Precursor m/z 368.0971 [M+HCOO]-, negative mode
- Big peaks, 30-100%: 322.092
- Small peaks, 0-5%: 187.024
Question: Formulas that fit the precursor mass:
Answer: C14H12F3N5O (-1.5 ppm), C8H20ClF2N5O2S (-1.6 ppm), C9H18FN7OS2 (-2.9 ppm); 26 CHNOPSFCl formulas within 5 ppm
Question: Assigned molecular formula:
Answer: C14H12F3N5O
Question: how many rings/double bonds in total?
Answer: 10
Question: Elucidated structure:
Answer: c1cc2nnc(C(F)(F)F)n2nc1NCC(O)c1ccccc1
Question: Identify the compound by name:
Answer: 1-phenyl-2-{[3-(trifluoromethyl)-[1,2,4]triazolo[4,3-b]pyridazin-6-yl]amino}ethan-1-ol
Question: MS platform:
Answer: Orbitrap ID-X
Question: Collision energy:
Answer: NCE 20%
